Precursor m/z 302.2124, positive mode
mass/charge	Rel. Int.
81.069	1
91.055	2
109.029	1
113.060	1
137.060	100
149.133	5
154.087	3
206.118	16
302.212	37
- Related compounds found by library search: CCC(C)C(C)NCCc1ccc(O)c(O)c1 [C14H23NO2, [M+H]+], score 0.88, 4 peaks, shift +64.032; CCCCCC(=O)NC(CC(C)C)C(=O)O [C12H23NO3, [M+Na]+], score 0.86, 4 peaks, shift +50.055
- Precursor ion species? [M+H-H2O]+
- what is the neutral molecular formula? C19H29NO3
- Which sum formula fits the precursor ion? C19H28NO2+
- Product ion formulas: 206.118 C12H16NO2+, 149.133 C11H17+, 137.060 C8H9O2+
- Proposed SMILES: CCCc1occc1C(=O)N1CCCC1C1CCCCC1(C)O
- Instrument: Bruker timsTOF Pro 2
- CE: 20 eV
- Collision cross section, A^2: 177.8
